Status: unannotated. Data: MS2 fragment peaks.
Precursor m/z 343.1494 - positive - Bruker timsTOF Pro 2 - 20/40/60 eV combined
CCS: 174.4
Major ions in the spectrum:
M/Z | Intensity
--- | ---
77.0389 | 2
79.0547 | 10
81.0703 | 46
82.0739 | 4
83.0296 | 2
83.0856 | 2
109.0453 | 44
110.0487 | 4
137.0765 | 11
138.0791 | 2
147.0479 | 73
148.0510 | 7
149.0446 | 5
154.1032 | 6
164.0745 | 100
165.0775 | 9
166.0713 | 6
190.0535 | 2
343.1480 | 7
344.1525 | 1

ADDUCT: [M+H]+
NEUTRAL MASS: 342.1413
FRAGMENTS: 164.0745 C6H14NO2S+, 154.1032 C9H13FN+, 147.0479 C6H11O2S+, 137.0765 C9H10F+, 109.0453 C7H6F+, 81.0703 C6H9+, 79.0547 C6H7+
DIAGNOSTIC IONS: 109.0453 = fluorobenzyl
FORMULA: C16H23FN2O3S
RDBE: 6
GROUPS: urea; benzene ring; aryl fluoride
NAME: 1-[(1,1-dioxo-1lambda6-thian-4-yl)methyl]-3-[1-(4-fluorophenyl)propan-2-yl]urea
SMILES: CC(Cc1ccc(F)cc1)NC(=O)NCC1CCS(=O)(=O)CC1
